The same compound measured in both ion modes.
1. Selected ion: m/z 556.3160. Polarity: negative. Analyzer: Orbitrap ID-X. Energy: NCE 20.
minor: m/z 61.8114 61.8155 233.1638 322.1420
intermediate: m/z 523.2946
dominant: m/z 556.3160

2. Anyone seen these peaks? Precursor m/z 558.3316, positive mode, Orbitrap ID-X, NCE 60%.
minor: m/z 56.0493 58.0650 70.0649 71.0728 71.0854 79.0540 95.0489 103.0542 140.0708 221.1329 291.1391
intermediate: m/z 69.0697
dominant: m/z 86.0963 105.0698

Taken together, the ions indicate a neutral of 557.3233 from 556.3160 as [M-H]-, 557.3243 from 558.3316 as [M+H]+.
- MolecularFormula: C34H43N3O4
- Assign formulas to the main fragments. from the [M+H]+ precursor, 105.0698 C8H9+; 86.0963 C5H12N+; 69.0697 C5H9+
- To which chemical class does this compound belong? Carboxylic acids and derivatives / Amino acids, peptides, and analogues
- Structure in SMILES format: CC(NC(=O)C(NC(=O)C(CCCc1ccc(-c2ccccc2)c(C)c1)CC(=O)NO)C(C)(C)C)c1ccccc1
